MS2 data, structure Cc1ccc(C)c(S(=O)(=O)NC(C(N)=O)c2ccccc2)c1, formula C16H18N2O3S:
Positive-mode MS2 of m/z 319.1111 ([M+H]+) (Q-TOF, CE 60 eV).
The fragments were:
major (30-100%) at m/z 77.0390 [C6H5+] / 79.0547 [C6H7+] / 103.0546 [C8H7+] / 105.0700 [C8H9+] / 106.0664 [C7H8N+].
CCS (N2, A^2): 170.8
